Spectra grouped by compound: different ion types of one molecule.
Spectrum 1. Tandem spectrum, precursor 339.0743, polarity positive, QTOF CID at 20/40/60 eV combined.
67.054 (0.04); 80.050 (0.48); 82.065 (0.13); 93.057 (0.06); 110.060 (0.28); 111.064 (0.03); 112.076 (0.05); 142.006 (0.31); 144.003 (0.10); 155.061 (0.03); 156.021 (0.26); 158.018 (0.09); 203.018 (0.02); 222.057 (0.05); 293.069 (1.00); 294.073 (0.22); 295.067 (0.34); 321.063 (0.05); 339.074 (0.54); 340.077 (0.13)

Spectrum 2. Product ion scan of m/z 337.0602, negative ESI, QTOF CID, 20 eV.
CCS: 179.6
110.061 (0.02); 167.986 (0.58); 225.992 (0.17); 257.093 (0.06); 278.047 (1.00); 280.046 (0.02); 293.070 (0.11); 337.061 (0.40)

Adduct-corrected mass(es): 338.0670 from 339.0743 as [M+H]+; 338.0675 from 337.0602 as [M-H]-.
formula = C15H15ClN2O5
fragments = from the [M+H]+ precursor, 293.069 C14H14ClN2O3+; 156.021 C7H7ClNO+; 142.006 C6H5ClNO+; 110.060 C6H8NO+; 80.050 C5H6N+
smiles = N#CC1(C(=O)Nc2ccc(OCC(=O)O)c(Cl)c2)CCOCC1
name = 2-[2-chloro-4-(4-cyanooxane-4-amido)phenoxy]acetic acid
